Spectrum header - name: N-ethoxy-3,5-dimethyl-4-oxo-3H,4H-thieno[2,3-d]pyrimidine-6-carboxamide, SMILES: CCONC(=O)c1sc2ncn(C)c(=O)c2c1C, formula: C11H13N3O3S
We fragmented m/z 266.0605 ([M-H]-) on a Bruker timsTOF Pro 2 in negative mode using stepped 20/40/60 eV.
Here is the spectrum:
MZ=266.061|INT=1.00 C11H12N3O3S-
MZ=237.021|INT=0.22 C9H7N3O3S-
MZ=222.033|INT=0.08 C9H8N3O2S-
MZ=221.025|INT=0.08
MZ=192.025|INT=0.10 C8H6N3OS-
MZ=179.029|INT=0.87 C8H7N2OS-
MZ=162.997|INT=0.12 C7H3N2OS-
MZ=132.058|INT=0.16
MZ=119.062|INT=0.43
MZ=107.992|INT=0.10
MZ=94.997|INT=0.18
MZ=70.997|INT=0.14
